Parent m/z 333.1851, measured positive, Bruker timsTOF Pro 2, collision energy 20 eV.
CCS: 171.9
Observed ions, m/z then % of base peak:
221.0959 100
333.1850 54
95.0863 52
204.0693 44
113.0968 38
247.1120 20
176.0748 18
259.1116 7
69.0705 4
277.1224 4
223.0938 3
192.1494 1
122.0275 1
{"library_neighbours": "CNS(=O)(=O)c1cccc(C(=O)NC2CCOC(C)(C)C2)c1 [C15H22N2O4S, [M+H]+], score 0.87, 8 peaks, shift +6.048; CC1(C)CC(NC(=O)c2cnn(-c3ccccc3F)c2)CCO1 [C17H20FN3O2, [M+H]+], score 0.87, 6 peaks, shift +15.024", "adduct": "[M+H]+", "formula": "C15H28N2O4S", "fragments": "247.1120 C10H19N2O3S+, 221.0959 C8H17N2O3S+, 204.0693 C8H14NO3S+, 113.0968 C7H13O+, 95.0863 C7H11+", "rdbe": "3", "smiles": "CCS(=O)(=O)N1CCC(C(=O)NC2CCOC(C)(C)C2)CC1"}
